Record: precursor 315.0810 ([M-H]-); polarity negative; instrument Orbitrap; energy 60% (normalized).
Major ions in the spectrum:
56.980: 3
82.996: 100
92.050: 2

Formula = C16H16N2O3S
Smiles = O=C(Nc1ccc(C(=O)N2CCOCC2)cc1)c1cccs1
